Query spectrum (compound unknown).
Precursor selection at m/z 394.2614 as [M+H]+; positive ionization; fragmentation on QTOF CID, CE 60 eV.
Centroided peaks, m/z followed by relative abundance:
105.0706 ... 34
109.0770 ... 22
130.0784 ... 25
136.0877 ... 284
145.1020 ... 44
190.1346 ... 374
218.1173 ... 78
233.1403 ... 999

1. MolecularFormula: C23H31N5O
2. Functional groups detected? aniline nitrogen; urea; benzene ring; piperidine; pyrrolidine; pyrimidine
3. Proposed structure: CCc1cc(N2CCC(NC(=O)N3CCCC3c3ccccc3C)CC2)ncn1
4. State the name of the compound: N-[1-(6-ethylpyrimidin-4-yl)piperidin-4-yl]-2-(2-methylphenyl)pyrrolidine-1-carboxamide
